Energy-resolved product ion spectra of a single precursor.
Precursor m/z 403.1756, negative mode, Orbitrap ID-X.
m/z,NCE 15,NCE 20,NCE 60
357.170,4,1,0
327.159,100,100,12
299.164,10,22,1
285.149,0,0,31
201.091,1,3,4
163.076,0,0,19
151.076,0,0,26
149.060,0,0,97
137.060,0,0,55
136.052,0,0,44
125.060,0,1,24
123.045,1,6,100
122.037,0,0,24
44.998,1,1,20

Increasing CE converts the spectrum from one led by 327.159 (C20H23O4-) to one led by 123.045 (C7H7O2-).
Which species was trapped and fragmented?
[M+HCOO]-
Product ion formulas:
327.159 C20H23O4-, 299.164 C19H23O3-, 285.149 C18H21O3-, 163.076 C10H11O2-, 151.076 C9H11O2-, 149.060 C9H9O2-, 137.060 C8H9O2-, 136.052 C8H8O2-
Provide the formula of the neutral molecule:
C21H26O5
What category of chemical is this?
Lipids and lipid-like molecules > Steroids and steroid derivatives > Hydroxysteroids
Q: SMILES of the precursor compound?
CC12C=CC(=O)C=C1CCC1C2C(=O)CC2(C)C1CCC2(O)C(=O)CO
Can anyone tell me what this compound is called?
prednisone
